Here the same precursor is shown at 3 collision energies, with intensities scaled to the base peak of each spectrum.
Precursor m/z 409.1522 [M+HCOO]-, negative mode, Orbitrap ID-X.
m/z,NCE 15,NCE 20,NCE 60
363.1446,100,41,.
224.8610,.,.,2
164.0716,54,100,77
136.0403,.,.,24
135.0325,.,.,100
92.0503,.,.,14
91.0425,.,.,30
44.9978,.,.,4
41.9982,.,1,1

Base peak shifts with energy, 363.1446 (C20H19N4O3-) first, then 135.0325 (C7H5NO2-) at the top of the ramp.
1. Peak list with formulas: 363.1446 C20H19N4O3-, 164.0716 C9H10NO2-, 136.0403 C7H6NO2-, 135.0325 C7H5NO2-, 92.0503 C6H6N-, 91.0425 C6H5N-
2. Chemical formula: C20H20N4O3
3. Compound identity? Ethyl 4-((4-pyrazol-1-ylphenyl)methylcarbamoylamino)benzoate
4. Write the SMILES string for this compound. CCOC(=O)c1ccc(NC(=O)NCc2ccc(-n3cccn3)cc2)cc1
